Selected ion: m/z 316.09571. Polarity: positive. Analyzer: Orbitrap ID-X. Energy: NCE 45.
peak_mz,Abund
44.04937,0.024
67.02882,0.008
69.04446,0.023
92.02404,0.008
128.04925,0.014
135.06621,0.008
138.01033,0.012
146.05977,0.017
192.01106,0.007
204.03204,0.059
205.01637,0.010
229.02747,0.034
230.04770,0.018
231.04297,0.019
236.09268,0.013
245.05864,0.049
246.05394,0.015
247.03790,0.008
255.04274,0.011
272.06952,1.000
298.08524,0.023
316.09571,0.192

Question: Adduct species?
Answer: [M+H]+
Question: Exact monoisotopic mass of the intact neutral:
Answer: 315.0887
Question: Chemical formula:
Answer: C15H14ClN5O
Question: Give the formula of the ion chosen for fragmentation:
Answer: C15H15ClN5O+
Question: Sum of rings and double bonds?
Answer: 11
Question: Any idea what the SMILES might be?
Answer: N#Cc1c(N)nc(N2CCOCC2)nc1-c1ccc(Cl)cc1
